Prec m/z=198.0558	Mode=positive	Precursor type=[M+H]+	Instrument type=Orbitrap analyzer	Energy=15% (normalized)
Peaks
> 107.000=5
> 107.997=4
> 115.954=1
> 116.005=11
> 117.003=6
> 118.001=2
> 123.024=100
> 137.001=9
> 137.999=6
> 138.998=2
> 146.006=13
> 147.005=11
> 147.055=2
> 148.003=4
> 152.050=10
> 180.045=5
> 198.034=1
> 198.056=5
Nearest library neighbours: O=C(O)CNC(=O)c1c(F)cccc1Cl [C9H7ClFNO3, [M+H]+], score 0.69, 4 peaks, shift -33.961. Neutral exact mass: 197.0488. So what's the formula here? C9H8FNO3. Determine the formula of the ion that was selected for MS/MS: C9H9FNO3+. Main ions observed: 180.045 C9H7FNO2+, 152.050 C8H7FNO+, 123.024 C7H4FO+. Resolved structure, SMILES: c1cccc(F)c1C(=O)NCC(=O)O.
